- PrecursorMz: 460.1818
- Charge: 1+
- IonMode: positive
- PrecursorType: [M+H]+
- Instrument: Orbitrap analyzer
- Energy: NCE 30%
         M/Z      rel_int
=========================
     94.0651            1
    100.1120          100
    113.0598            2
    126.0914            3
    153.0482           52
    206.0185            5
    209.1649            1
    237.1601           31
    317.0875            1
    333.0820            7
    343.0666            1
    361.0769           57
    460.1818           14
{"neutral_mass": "459.1740", "precursor_ion": "C22H27FN5O3S+", "fragments": "361.0769 C16H14FN4O3S+; 237.1601 C13H21N2O2+; 100.1120 C6H14N+", "formula": "C22H26FN5O3S", "rdbe": "12", "class": "Benzenoids > Benzene and substituted derivatives > Anilides", "groups": "amide, benzene ring, piperidine, aryl fluoride", "smiles": "CC1CCN(C(=O)C2CCCN(C(=O)c3nnc(C(=O)Nc4ccc(F)cc4)s3)C2)CC1"}
